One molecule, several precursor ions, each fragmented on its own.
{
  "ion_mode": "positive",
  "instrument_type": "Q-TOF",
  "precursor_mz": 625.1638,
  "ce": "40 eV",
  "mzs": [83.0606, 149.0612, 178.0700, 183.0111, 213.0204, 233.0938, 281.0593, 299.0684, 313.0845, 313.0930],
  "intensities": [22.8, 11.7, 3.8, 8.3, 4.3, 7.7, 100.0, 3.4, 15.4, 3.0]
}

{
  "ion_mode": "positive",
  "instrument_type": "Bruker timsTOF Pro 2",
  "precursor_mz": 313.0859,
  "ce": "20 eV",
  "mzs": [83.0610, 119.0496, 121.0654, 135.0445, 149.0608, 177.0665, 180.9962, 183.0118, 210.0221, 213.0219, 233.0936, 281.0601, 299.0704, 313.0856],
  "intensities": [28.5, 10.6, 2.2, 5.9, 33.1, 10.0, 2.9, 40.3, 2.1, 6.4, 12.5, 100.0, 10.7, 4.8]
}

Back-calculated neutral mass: 312.0783 from 625.1638 as [2M+H]+; 312.0786 from 313.0859 as [M+H]+.
formula	C13H16N2O5S
fragments	from the [2M+H]+ precursor, 313.0845 C13H17N2O5S+; 281.0593 C12H13N2O4S+; 183.0111 C8H7O3S+; 149.0612 C9H9O2+; 83.0606 C4H7N2+
smiles	COC(=O)c1ccc(C)c(S(=O)(=O)N2CC(=O)N(C)C2)c1
